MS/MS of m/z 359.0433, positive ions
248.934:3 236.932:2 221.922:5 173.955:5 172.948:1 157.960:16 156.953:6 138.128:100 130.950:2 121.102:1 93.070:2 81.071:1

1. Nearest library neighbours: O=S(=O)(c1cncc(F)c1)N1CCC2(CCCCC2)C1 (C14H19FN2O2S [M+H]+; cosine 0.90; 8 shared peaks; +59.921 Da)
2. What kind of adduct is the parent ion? [M+H]+
3. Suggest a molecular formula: C14H19BrN2O2S
4. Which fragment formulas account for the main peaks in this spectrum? 221.922 C5H5BrNO2S+; 157.960 C5H5BrN+; 156.953 C5H4BrN+; 138.128 C9H16N+
5. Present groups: sulfonamide; pyridine; pyrrolidine; aryl bromide
6. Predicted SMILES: N1(S(=O)(=O)c2cncc(Br)c2)CC(C)(C)C2CCCC21
7. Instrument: Bruker timsTOF Pro 2
8. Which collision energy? 40 eV
9. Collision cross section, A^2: 175.6
